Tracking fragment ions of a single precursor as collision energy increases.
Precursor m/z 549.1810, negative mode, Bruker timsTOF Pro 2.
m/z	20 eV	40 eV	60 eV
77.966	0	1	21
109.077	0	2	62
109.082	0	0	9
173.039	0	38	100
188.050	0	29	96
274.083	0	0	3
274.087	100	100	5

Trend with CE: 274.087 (C10H16N3O4S-) dominant early, 173.039 (C6H9N2O2S-) dominant late.
1. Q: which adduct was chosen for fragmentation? [2M-H]-
2. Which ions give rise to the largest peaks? 274.087 C10H16N3O4S-, 188.050 C6H10N3O2S-, 173.039 C6H9N2O2S-, 109.077 C6H9N2-, 77.966 NO2S-
3. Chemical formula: C10H17N3O4S
4. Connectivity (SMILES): CC(C)n1cc(S(=O)(=O)NC(C)(C)C(=O)O)cn1
